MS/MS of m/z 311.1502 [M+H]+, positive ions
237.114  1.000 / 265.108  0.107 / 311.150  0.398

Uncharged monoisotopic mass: 310.1430. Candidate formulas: C17H18N4O2 (-0.2 ppm), C9H19F5N4O2 (+0.3 ppm), C17H26OS2 (+1.3 ppm), C12H21F3N4S (-3.2 ppm); 18 CHNOPSFCl formulas within 5 ppm. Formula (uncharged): C17H18N4O2. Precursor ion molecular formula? C17H19N4O2+. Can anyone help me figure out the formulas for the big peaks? 265.108 C15H13N4O+; 237.114 C14H13N4+. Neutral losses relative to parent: C2H6O (ethanol) to 265.108. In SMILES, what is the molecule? CCOC(C(=O)Nc1cnc2n[nH]c(C)c2c1)c1ccccc1. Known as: 2-ethoxy-N-{3-methyl-1H-pyrazolo[3,4-b]pyridin-5-yl}-2-phenylacetamide. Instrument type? Orbitrap ID-X. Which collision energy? 20% (normalized).
